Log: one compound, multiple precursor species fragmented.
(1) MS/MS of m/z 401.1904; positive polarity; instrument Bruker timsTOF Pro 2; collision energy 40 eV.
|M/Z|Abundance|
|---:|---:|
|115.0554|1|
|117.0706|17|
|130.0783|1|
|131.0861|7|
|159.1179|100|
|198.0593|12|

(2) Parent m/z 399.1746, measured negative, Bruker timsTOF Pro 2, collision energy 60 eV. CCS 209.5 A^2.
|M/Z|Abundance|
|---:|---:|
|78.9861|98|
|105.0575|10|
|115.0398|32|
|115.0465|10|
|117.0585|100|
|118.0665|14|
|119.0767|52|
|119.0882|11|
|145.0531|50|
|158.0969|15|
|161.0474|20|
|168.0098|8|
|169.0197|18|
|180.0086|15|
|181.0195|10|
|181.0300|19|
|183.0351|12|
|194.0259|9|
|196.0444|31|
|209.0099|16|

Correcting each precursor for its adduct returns 400.1831 from 401.1904 as [M+H]+; 400.1819 from 399.1746 as [M-H]-.
1. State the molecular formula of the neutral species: C22H28N2O3S
2. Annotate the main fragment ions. from the [M-H]- precursor, 196.0444 C9H10NO2S-; 169.0197 C7H7NO2S-; 145.0531 C9H7NO-; 117.0585 C8H7N-; 78.9861 CH3O2S-
3. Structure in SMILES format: Cc1ccc(S(C)(=O)=O)cc1NCC(=O)NC(C)c1ccc2c(c1)CCCC2
